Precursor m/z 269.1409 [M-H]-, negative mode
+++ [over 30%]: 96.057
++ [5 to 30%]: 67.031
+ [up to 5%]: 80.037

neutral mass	270.1481
formula	C15H18N4O
groups	urea, benzene ring, pyrazole
smiles	[nH]1ccc(CNC(=O)NCC2(c3ccccc3)CC2)n1
instrument	Bruker timsTOF Pro 2
collision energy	stepped 20/40/60 eV
ccs	164.3
